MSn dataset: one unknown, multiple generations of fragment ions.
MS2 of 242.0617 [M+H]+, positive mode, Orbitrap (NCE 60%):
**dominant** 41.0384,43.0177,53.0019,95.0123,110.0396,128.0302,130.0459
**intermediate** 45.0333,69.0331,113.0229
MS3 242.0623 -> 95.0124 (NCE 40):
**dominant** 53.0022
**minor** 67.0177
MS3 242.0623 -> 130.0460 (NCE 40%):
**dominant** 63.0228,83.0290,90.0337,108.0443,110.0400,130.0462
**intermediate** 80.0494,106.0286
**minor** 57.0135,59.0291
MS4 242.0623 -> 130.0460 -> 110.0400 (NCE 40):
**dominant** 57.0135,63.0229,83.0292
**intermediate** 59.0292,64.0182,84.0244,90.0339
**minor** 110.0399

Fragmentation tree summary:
C11H10F2NO3+ -(C6H7F2NO)-> C5H3O2+
C11H10F2NO3+ -(C5H4O3)-> C6H6F2N+ -(FH)-> C6H5FN+
FORMULA: C11H9F2NO3
SMILES: O=C(O)C1(C(=O)Nc2c(F)cccc2F)CC1
